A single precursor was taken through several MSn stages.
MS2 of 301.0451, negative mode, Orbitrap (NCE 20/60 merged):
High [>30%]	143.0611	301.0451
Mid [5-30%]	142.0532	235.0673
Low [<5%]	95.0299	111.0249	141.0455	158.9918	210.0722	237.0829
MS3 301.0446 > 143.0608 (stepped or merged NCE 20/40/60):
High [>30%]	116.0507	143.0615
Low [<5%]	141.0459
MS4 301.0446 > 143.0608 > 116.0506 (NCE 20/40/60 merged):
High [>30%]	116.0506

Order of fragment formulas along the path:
C15H10FN2O2S- -(C6H3FO2S)-> C9H7N2- -(CHN)-> C8H6N-
1. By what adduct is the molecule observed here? [M-H]-
2. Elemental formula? C15H11FN2O2S
3. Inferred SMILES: O=S(=O)(Nc1cnc2ccccc2c1)c1ccc(F)cc1
4. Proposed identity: 4-FLUORO-N-(QUINOLIN-3-YL)BENZENESULFONAMIDE
